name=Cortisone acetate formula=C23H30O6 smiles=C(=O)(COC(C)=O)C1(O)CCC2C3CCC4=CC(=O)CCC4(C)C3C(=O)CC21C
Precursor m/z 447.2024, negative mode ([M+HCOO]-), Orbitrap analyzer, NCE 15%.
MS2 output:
44.998, 0.39
59.013, 1.00
101.024, 0.03
329.175, 0.13
341.175, 0.53
359.185, 0.03
371.185, 0.34
383.185, 0.04
401.196, 0.78
447.201, 0.13
